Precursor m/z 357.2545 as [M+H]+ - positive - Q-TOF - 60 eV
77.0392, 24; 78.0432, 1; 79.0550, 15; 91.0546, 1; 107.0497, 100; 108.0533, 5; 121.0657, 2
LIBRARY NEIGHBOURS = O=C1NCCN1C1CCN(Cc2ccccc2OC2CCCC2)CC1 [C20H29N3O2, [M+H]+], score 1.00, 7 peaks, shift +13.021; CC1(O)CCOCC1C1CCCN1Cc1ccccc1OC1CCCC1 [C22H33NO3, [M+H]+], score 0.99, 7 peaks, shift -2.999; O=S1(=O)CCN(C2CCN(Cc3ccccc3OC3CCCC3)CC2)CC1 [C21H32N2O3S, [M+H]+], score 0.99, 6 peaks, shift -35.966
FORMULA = C22H32N2O2
FRAGMENTS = 107.0497 C7H7O+, 79.0550 C6H7+, 77.0392 C6H5+
DIAGNOSTIC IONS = 77.0392 = phenyl
SMILES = C1CCC(Oc2ccccc2CN2CCC(N3CCCCC3=O)CC2)C1
